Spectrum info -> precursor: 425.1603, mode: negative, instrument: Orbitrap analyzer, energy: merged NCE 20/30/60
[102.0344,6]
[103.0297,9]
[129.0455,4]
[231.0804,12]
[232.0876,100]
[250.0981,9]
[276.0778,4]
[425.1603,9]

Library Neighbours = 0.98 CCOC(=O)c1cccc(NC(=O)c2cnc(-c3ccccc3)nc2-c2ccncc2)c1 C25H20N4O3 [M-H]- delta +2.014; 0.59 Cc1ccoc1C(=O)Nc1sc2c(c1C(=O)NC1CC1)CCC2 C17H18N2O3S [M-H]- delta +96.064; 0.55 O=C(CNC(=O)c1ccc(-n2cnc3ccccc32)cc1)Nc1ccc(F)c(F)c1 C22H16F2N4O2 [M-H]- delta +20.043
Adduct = [M-H]-
Neutral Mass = 426.1692
Formula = C25H22N4O3
Rdbe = 17
Smiles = COc1cc(CNC(=O)c2cnc(-c3ccccc3)nc2-c2ccncc2)cc(OC)c1
